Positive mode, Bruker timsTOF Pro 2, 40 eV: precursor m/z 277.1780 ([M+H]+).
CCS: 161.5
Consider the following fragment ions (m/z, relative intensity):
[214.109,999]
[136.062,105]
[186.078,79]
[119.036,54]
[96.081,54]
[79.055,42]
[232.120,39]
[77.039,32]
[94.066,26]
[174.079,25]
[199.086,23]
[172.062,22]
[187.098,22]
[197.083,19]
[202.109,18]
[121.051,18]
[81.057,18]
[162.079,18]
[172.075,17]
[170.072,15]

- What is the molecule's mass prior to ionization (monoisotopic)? 276.1699
- Exercise: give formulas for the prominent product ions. 232.120 C11H14N5O+; 214.109 C11H12N5+; 186.078 C9H8N5+; 136.062 C5H6N5+; 119.036 C5H3N4+; 96.081 C6H10N+; 79.055 C6H7+
- MolecularFormula: C13H20N6O
- What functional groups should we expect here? alcohol, tertiary amine, aniline nitrogen, piperidine, pyrazole, pyrimidine
- Which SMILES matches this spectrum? C(N(C)C)C1(O)CCCN(c2ncnc3[nH]ncc23)C1
